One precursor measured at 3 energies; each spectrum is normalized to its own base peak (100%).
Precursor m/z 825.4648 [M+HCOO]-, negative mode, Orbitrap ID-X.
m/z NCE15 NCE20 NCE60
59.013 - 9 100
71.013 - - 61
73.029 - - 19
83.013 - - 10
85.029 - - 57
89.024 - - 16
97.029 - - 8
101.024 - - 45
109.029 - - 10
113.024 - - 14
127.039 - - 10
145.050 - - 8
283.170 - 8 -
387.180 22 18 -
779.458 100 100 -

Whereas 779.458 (C42H67O13-) is the most intense fragment under gentle conditions, 59.013 (C2H3O2-) prevails under harsh ones.
From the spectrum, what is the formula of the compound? C42H68O13. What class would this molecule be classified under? Prenol lipids. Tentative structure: CC1OC(OC2CCC3(C)C(CCC4(C)C3C=CC3=C5CC(C)(C)CCC5(CO)C(O)CC34C)C2(C)CO)C(O)C(OC2OC(CO)C(O)C(O)C2O)C1O. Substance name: saikosaponin B. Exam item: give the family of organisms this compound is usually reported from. Apiaceae.
